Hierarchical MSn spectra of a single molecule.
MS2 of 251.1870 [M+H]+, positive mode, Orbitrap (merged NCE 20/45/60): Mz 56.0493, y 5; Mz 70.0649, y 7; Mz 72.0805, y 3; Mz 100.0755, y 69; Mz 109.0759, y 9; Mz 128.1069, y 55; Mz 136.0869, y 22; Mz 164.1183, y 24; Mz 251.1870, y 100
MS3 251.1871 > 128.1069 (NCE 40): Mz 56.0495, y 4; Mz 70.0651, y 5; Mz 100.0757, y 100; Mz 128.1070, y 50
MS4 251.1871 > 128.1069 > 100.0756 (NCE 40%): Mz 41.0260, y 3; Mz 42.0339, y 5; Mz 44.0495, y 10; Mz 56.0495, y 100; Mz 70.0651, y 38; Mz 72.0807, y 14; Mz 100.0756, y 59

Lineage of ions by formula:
C13H23N4O+ -(C6H9N3)-> C7H14NO+ -(C2H4)-> C5H10NO+
Which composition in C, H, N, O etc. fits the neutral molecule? C13H22N4O
Inferred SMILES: Cc1cc(NCCCN2CCOCC2)nc(C)n1
